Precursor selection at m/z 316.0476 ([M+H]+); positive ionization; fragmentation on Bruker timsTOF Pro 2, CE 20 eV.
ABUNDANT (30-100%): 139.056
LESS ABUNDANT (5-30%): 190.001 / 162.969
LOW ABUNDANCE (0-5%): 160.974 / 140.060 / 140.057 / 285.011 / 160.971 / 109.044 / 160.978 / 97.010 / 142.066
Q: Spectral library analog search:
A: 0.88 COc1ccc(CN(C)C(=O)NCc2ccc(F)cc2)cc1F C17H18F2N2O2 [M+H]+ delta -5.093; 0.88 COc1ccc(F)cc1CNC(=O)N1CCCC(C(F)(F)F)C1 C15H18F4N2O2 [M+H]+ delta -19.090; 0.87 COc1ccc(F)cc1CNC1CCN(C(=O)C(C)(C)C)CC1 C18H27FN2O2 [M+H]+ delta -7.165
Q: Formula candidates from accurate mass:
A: C13H14FNO3S2 (+1.3 ppm), C9H10F4N3O3P (+2.3 ppm), C8H15ClFN5OS2 (+4.0 ppm); 68 CHNOPSFCl formulas within 10 ppm
Q: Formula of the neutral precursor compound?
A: C13H14FNO3S2
Q: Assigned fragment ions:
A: 139.056 C8H8FO+
Q: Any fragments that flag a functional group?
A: 109.044 = fluorobenzyl
Q: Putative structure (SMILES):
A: O=S(=O)(c1cccs1)N(C)Cc1cc(F)ccc1OC
